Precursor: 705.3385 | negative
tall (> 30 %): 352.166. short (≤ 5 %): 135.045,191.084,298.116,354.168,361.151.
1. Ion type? [2M-H]-
2. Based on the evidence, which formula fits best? C20H23N3O3
3. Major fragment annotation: 352.166 C20H22N3O3-; 191.084 C10H11N2O2-; 135.045 C8H7O2-
4. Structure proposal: O=C(c1cc(N2CCCC2)ccn1)N1CCOC(c2cccc(O)c2)C1
5. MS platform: Bruker timsTOF Pro 2
6. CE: 60 eV
7. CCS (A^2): 255.5
